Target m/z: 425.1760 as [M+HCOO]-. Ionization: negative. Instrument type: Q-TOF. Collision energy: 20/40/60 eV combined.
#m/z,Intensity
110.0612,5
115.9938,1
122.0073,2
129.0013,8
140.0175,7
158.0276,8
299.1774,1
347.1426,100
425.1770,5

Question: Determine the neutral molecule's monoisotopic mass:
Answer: 380.1770
Question: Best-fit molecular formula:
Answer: C19H28N2O4S
Question: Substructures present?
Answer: sulfone; methoxy; urea; benzene ring; pyrrolidine
Question: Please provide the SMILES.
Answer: CCC(CCc1ccccc1)NC(=O)N1CC2C(OC)CS(=O)(=O)C2C1
